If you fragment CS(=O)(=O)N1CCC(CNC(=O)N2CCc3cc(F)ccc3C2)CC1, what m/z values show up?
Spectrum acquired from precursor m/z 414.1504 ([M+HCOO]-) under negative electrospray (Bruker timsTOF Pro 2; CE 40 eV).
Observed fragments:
STRONG [> 30 %] | 191.0860 [C7H15N2O2S-]; 189.0706 [C7H13N2O2S-]; 148.0576 [C9H7FN-]; 150.0719 [C9H9FN-]; 78.9850 [CH3O2S-]
MEDIUM [5–30 %] | 174.0598 [C7H12NO2S-]; 217.0652 [C8H13N2O3S-]; 93.9963 [CH4NO2S-]
Ion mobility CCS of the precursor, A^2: 207.9
